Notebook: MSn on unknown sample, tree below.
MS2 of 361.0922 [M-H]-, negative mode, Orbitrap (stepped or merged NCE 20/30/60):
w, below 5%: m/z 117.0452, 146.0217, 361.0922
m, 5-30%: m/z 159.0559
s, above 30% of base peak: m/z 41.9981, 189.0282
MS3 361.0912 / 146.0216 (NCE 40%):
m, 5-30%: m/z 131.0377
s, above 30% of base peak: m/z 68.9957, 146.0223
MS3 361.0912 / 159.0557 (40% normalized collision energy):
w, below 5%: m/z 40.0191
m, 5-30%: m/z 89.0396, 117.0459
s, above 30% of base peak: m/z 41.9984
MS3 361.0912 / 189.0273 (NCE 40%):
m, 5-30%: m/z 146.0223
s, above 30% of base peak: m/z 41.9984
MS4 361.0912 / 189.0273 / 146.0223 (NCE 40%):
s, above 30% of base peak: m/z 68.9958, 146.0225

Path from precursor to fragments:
C17H12F3N4O2-, minus C11H9N3O2 gives C6H3F3N-
C17H12F3N4O2-, minus C8H5F3N2O gives C9H7N2O-
1. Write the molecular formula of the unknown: C17H13F3N4O2
2. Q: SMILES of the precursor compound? O=C(NCCc1nnc(-c2ccccc2)o1)c1ccnc(C(F)(F)F)c1
